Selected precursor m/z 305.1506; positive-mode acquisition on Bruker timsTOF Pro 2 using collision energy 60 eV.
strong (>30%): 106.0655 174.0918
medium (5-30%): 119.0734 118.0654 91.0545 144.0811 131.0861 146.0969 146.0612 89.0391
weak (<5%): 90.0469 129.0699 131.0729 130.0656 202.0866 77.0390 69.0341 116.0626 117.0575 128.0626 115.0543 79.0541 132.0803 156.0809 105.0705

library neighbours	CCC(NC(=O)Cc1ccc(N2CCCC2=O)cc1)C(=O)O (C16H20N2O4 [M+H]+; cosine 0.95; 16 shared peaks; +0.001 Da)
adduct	[M+H]+
neutral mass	304.1423
formula	C16H20N2O4
fragments	174.0918 C11H12NO+, 119.0734 C8H9N+, 118.0654 C8H8N+, 106.0655 C7H8N+, 91.0545 C7H7+
diagnostic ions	91.0545 = benzyl/tropylium
smiles	CC(C)(NC(=O)Cc1ccc(N2CCCC2=O)cc1)C(=O)O
